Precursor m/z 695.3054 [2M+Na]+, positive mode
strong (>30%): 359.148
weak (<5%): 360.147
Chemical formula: C19H20N4O2. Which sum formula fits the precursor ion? C38H40N8NaO4+. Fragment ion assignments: 359.148 C19H20N4NaO2+. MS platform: Bruker timsTOF Pro 2. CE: stepped 20/40/60 eV. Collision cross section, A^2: 296.5.
